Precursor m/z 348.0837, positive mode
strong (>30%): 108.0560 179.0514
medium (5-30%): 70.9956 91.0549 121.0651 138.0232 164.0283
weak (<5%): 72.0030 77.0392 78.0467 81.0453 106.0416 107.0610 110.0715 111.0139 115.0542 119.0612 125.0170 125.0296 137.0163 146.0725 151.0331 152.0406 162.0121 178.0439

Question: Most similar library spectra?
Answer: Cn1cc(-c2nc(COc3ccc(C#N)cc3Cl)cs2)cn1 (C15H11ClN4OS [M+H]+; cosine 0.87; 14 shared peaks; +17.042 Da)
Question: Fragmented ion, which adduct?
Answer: [M+H]+
Question: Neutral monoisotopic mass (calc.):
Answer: 347.0762
Question: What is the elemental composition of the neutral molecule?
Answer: C16H17N3O2S2
Question: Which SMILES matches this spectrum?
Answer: c1(CS(=O)Cc2csc(-c3cnn(C)c3)n2)cccc(OC)c1
Question: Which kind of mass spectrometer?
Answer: Bruker timsTOF Pro 2
Question: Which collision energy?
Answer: 60 eV
Question: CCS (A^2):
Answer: 171.8
